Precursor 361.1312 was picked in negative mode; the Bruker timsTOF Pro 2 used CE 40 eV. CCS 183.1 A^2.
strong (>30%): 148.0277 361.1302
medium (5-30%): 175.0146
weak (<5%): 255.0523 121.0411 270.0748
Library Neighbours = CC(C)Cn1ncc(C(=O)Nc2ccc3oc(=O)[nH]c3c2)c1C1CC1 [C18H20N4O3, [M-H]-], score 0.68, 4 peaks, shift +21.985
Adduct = [M-H]-
Formula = C20H18N4O3
Smiles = CCc1c(C(=O)Nc2ccc3oc(=O)[nH]c3c2)cnn1Cc1ccccc1
